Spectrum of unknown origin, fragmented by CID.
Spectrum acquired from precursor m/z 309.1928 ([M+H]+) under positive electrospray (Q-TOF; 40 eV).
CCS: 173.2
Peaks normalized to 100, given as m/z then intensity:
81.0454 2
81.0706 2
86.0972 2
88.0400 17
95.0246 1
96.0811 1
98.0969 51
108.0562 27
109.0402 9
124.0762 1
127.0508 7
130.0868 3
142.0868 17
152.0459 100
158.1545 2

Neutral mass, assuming [M+H]+: 309.1928 - 1.0073 = 308.1855 Da.
14 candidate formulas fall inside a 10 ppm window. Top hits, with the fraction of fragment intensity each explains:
C15H24N4O3 +2.2 ppm, 100%
C13H26F2N4S +2.9 ppm, 66%
C13H29N2O4P -3.1 ppm, 92%
C14H29ClN2O3 -3.7 ppm, 83%
C10H25ClN8O +5.0 ppm, 77%
The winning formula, C15H24N4O3, shows a +2.2 ppm deviation and RDBE 6.
Observed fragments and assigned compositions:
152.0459 C6H6N3O2+, loss of C9H19NO
142.0868 C7H12NO2+, loss of C8H13N3O
109.0402 C5H5N2O+, loss of C10H20N2O2
108.0562 C5H6N3+, loss of C10H19NO3
98.0969 C6H12N+, loss of C9H13N3O3
Assigned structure CCCOC1CCCN(C(=O)Nc2ccnc(OC)n2)CC1; molecular formula C15H24N4O3.
Remember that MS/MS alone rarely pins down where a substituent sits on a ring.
